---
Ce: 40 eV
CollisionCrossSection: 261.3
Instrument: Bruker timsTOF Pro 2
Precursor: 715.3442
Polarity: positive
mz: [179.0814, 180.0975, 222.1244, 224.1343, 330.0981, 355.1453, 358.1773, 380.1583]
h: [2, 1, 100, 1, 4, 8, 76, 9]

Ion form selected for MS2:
[2M+H]+
Mass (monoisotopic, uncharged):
357.1689
What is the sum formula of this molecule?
C19H23N3O4
Can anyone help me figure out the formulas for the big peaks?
358.1773 C19H24N3O4+, 222.1244 C11H16N3O2+
Resolved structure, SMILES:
COc1ccc2c(c1)CN(C(=O)c1n[nH]c3c1CC(C)OC3C)CCO2
